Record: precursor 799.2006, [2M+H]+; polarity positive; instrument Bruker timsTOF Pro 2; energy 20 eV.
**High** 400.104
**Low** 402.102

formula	C18H17ClF3N3O2
